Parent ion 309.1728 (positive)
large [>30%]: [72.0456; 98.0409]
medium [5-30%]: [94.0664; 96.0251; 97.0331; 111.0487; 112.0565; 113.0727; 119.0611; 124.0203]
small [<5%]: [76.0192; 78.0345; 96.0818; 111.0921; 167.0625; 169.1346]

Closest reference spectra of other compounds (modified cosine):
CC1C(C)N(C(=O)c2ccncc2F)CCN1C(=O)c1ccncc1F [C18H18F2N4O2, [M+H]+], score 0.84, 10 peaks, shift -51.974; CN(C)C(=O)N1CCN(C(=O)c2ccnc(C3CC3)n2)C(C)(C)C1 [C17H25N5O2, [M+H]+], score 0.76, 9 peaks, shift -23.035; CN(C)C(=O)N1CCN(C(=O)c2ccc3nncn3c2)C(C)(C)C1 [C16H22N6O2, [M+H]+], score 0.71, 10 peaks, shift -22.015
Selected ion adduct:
[M+H]+
Give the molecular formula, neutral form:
C15H21FN4O2
Annotated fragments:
98.0409 C5H5FN+; 97.0331 C5H4FN+; 72.0456 C3H6NO+
Identify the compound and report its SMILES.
CN(C)C(=O)N1CCN(C(=O)c2ccncc2F)C(C)(C)C1
Compound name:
4-(3-fluoropyridine-4-carbonyl)-N,N,3,3-tetramethylpiperazine-1-carboxamide
Instrument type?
Bruker timsTOF Pro 2
CE:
60 eV
CCS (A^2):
173.6
